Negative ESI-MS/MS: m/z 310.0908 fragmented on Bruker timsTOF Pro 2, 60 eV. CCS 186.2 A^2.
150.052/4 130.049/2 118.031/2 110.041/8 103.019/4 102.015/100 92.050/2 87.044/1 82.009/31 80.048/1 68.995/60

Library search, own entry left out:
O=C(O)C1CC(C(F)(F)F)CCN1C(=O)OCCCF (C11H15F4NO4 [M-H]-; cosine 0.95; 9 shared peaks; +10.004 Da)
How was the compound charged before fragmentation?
[M-H]-
Which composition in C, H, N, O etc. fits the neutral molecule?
C12H16F3NO5
Determine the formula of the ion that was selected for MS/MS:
C12H15F3NO5-
Formula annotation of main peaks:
150.052 C6H7F3N-; 102.015 C4H2F2N-; 68.995 CF3-
Anyone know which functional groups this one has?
carboxylic acid; carbamate; piperidine; trifluoromethyl
Any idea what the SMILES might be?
O=C(O)C1CC(C(F)(F)F)CCN1C(=O)OC1CCOC1
